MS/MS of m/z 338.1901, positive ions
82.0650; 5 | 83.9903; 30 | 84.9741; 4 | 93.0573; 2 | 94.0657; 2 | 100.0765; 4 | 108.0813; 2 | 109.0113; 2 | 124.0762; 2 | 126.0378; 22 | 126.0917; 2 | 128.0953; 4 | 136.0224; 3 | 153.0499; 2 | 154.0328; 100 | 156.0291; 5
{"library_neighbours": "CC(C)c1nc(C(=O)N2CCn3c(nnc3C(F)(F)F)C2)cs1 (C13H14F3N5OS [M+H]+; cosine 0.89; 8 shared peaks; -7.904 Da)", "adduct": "[M+H]+", "candidate_formulas": "C17H27N3O2S (+1.3 ppm), C14H26ClF2N5 (-4.9 ppm), C19H28ClNO2 (+5.8 ppm), C17H24FN3O3 (+7.9 ppm), C14H29Cl2N5 (+8.4 ppm); 28 CHNOPSFCl formulas within 10 ppm", "formula": "C17H27N3O2S", "fragments": "154.0328 C7H8NOS+; 126.0378 C6H8NS+; 100.0765 C5H10NO+; 83.9903 C3H2NS+; 82.0650 C5H8N+", "smiles": "CCC1CN(C(=O)c2csc(C(C)C)n2)CC1N1CCOCC1", "instrument": "Bruker timsTOF Pro 2", "collision_energy": "60 eV", "ccs": "180.7"}
